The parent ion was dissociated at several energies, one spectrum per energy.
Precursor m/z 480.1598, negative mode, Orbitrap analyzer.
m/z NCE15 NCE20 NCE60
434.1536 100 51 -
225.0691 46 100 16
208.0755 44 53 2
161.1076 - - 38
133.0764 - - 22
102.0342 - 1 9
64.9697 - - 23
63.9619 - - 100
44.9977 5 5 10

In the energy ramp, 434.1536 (C24H24N3O3S-) starts as the base peak and 63.9619 (O2S-) ends as it.
Anyone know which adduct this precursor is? [M+HCOO]-. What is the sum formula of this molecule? C24H25N3O3S. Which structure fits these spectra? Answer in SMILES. C(NC(=O)Nc1cc(N2CCCS2(=O)=O)ccc1C)(c1ccccc1)c1ccccc1.
